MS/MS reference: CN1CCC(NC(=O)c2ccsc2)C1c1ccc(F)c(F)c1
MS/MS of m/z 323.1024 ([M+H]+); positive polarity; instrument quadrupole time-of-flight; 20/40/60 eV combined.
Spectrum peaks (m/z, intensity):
[82.9951 ... 9 = C4H3S+ | 110.9903 ... 94 = C5H3OS+ | 112.9868 ... 5 | 127.0360 ... 8 = C7H5F2+ | 133.0454 ... 6 | 153.0498 ... 7 | 164.0440 ... 2 = C10H6F2+ | 165.0513 ... 3 = C10H7F2+ | 179.0547 ... 2 | 180.0622 ... 2 = C10H8F2N+ | 181.0700 ... 3 | 182.0783 ... 5 = C10H10F2N+ | 194.0781 ... 6 = C11H10F2N+ | 196.0939 ... 35 = C11H12F2N+ | 305.0918 ... 2 = C16H15F2N2S+ | 323.1032 ... 100 = C16H17F2N2OS+]
CCS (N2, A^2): 175.2
